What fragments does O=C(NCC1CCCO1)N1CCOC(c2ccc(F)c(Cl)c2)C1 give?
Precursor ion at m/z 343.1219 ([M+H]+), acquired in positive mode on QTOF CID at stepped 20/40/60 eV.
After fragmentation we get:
x 137.0645 | rel_int 4
x 143.0066 | rel_int 5
x 148.0565 | rel_int 5
x 157.0226 | rel_int 4
x 171.0251 | rel_int 4
x 172.0336 | rel_int 4
x 196.0333 | rel_int 3
x 198.0490 | rel_int 8
x 216.0595 | rel_int 76
x 242.0389 | rel_int 11
x 259.0652 | rel_int 5
x 343.1225 | rel_int 100
Collision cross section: 181.6
